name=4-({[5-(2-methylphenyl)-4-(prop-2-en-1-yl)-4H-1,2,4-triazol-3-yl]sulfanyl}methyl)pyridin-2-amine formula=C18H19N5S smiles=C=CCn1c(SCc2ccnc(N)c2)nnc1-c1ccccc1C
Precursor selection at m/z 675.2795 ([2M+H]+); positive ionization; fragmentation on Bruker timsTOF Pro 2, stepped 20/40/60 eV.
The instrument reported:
strong (>30%): 338.1438 [C18H20N5S+]
medium (5-30%): 200.1186 [C12H14N3+] 139.0331 [C6H7N2S+]
weak (<5%): 179.0640 107.0618 [C6H7N2+] 147.0916 108.0679 [C6H8N2+]
